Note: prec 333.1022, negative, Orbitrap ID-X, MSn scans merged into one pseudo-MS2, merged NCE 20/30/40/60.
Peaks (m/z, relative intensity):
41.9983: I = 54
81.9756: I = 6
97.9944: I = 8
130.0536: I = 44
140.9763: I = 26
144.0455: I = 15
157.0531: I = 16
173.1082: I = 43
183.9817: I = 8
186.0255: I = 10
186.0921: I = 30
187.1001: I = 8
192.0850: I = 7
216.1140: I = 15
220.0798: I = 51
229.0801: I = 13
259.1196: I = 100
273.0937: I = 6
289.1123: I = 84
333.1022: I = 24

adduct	[M-H]-
precursor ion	C15H17N4O3S-
diagnostic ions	41.9983 = cyanate
formula	C15H18N4O3S
rdbe	9
smiles	c1cc(CCCC)ccc1NC(=O)CSc1n[nH]c(=O)[nH]c1=O
